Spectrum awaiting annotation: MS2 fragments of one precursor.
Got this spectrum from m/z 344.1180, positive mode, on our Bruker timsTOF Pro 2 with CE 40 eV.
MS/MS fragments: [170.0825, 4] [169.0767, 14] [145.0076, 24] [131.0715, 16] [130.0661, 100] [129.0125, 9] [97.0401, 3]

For [M+H]+ the neutral molecule weighs 344.1180 - 1.0073 = 343.1107.
Of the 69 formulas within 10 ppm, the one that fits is C16H17N5O2S (+1.2 ppm, RDBE 11).
Major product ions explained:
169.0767 C11H9N2+, loss of C5H9N3O2S
145.0076 C4H5N2O2S+, loss of C12H13N3
130.0661 C9H8N+, loss of C7H10N4O2S
129.0125 C4H5N2OS+, loss of C12H13N3O
Rough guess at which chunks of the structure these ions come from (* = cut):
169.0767 *c1ccccc1CC(*)n1ccnc1
145.0076 *S(=O)(=O)c1cnn(C)c1
130.0661 *C1Cc2ccccc2N(*)C1
ID: Cn1cc(S(=O)(=O)N2CC(n3ccnc3)Cc3ccccc32)cn1  FORMULA: C16H17N5O2S
